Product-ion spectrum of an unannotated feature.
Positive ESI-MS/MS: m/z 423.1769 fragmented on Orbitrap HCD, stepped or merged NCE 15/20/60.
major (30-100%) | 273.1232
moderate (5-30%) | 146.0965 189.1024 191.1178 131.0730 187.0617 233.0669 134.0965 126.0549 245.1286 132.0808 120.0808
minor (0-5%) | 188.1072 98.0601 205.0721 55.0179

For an [M+H]+ ion, the uncharged species has mass 423.1769 - 1.0073 = 422.1696 Da.
Against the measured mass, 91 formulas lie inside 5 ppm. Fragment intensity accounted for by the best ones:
C21H30N2O3S2 -0.4 ppm, 96%
C16H23ClN10O2 +0.5 ppm, 96%
C15H23N10O3P +1.0 ppm, 100%
C21H22N6O4 -1.5 ppm, 100%
Candidate C21H22N6O4 preferred (-1.5 ppm, RDBE 14); candidates such as C15H23N10O3P achieve the same coverage only with more heteroatom kinds.
Key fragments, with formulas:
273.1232 C15H17N2O3+, loss of C6H6N4O
233.0669 C10H9N4O3+, loss of C11H14N2O
191.1178 C11H15N2O+, loss of C10H8N4O3
189.1024 C11H13N2O+, loss of C10H10N4O3
187.0617 C9H7N4O+, loss of C12H16N2O3
146.0965 C10H12N+, loss of C11H11N5O4
134.0965 C9H12N+, loss of C12H11N5O4
131.0730 C9H9N+, loss of C12H14N5O4
126.0549 C6H8NO2+, loss of C15H15N5O2
Fragment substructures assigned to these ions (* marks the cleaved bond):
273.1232 *C(=O)CCC(=O)N1CCN(c2ccc(C)cc2)C(=O)C1
233.0669 *C(=O)CCC(=O)Nc1ccc2[nH]c(=O)[nH]c2n1
191.1178 *N1CCN(c2ccc(C)cc2)C(=O)C1
189.1024 *N1CCN(c2ccc(C)cc2)C(=O)C1
Note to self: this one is Cc1ccc(N2CCN(C(=O)CCC(=O)Nc3ccc4[nH]c(=O)[nH]c4n3)CC2=O)cc1, C21H22N6O4.
